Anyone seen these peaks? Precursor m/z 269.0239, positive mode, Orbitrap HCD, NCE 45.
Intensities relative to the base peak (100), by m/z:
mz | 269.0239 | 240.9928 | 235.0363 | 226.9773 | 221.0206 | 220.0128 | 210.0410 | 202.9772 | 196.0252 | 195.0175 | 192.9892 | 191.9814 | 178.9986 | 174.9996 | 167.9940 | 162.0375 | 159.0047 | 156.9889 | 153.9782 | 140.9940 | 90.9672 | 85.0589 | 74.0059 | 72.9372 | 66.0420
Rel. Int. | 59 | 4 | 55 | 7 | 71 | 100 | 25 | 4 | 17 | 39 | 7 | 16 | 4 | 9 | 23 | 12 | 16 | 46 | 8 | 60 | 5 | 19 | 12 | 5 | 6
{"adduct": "[M+H]+", "formula": "C11H12N2S3", "smiles": "CSc1nc2sc3c(c2c(=S)[nH]1)CCCC3"}
